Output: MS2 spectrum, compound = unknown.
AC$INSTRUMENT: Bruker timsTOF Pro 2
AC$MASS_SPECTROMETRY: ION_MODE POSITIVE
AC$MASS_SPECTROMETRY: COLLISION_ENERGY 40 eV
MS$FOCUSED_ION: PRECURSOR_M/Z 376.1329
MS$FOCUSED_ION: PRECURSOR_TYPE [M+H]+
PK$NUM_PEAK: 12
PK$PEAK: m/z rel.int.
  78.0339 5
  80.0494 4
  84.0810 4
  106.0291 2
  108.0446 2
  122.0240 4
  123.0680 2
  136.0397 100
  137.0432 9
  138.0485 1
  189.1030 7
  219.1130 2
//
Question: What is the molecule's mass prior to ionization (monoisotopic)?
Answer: 375.1253
Question: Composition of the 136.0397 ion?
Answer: C7H6NO2+
Question: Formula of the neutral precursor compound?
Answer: C18H21N3O4S
Question: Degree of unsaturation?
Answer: 10
Question: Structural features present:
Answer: amide, methoxy, aniline nitrogen, sulfonamide, benzene ring, pyridine, piperidine
Question: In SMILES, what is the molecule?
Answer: COc1ncccc1C(=O)N1CCCC(S(=O)(=O)Nc2ccccc2)C1
